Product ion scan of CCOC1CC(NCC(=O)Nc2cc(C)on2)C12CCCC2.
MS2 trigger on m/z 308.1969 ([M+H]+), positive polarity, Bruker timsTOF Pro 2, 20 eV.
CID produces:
# Large (above 30% of base peak)
308.1975,107.0859,79.0545,262.1556
# Medium (5-30%)
153.1280,125.0964,156.0772,164.1073,99.0554,136.1125,205.1339,97.1014
